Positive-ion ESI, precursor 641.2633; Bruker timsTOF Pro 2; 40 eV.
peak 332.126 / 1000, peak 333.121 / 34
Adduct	[2M+Na]+
Formula	C19H19NO3
Precursor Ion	C38H38N2NaO6+
